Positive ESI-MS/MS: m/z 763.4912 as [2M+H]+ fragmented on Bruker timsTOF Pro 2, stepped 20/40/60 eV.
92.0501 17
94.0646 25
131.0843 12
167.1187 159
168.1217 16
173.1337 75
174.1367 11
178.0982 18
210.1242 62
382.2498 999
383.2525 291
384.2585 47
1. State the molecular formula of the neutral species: C23H31N3O2
2. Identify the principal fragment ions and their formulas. 382.2498 C23H32N3O2+; 210.1242 C10H16N3O2+; 173.1337 C13H17+; 167.1187 C9H15N2O+
3. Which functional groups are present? methoxy; urea; benzene ring; pyridine
4. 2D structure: COCCN(Cc1cccnc1)C(=O)NC1CCCc2ccc(C(C)C)cc21
